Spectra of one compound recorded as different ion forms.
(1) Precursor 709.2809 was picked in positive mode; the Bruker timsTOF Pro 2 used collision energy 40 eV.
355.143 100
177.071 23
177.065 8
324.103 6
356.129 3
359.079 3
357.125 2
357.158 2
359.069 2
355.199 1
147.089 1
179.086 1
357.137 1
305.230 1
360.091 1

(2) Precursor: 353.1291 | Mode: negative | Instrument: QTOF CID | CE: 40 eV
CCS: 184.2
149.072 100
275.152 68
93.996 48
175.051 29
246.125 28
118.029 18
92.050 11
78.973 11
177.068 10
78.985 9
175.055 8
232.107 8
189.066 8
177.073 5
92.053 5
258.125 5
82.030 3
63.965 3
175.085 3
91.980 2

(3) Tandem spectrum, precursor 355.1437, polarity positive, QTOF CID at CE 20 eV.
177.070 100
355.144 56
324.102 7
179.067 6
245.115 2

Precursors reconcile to 354.1368 from 709.2809 as [2M+H]+; 354.1364 from 353.1291 as [M-H]-; 354.1364 from 355.1437 as [M+H]+.
Question: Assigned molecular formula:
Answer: C15H22N4O4S
Question: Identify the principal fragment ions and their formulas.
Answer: from the [2M+H]+ precursor, 355.143 C15H23N4O4S+, 177.065 C9H9N2O2+
Question: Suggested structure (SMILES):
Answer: N1(S(C)(=O)=O)CCN(CC(=O)Nc2cccc(C(=O)NC)c2)CC1
